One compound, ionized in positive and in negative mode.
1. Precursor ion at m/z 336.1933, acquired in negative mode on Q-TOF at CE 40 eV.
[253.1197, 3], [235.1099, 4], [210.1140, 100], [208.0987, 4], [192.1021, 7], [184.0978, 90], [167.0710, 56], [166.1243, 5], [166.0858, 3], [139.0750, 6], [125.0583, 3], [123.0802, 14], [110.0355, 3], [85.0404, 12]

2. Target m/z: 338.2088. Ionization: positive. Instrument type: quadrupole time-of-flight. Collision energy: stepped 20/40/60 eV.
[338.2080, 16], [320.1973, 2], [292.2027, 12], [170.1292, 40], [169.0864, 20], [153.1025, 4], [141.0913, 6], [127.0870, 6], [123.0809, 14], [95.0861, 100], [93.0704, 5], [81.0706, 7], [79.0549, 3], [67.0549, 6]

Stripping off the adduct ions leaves 337.2006 from 336.1933 as [M-H]-, 337.2015 from 338.2088 as [M+H]+.
{"formula": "C17H27N3O4", "fragments": "from the [M-H]- precursor, 210.1140 C11H16NO3-, 192.1021 C11H14NO2-, 184.0978 C9H14NO3-, 167.0710 C9H11O3-, 123.0802 C8H11O-", "smiles": "CC(NC(=O)CC1CCC(C(=O)O)CC1)c1nc(C(C)(C)C)no1"}
